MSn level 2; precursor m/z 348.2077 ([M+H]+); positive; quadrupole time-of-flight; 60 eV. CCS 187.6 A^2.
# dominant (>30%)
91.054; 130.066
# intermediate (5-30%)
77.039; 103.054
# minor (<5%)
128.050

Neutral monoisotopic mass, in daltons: 347.1998. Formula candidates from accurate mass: C9H24F3N9O2 (-0.2 ppm), C22H25N3O (+1.9 ppm), C15H22FN9 (+6.3 ppm), C19H29N3OS (-7.8 ppm); 26 CHNOPSFCl formulas within 10 ppm. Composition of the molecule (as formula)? C22H25N3O. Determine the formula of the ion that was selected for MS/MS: C22H26N3O+. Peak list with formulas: 130.066 C9H8N+, 128.050 C9H6N+, 103.054 C8H7+, 91.054 C7H7+, 77.039 C6H5+. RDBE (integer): 12. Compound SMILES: O=C(NCc1cc2ccccc2[nH]1)C1CCN(Cc2ccccc2)CC1.
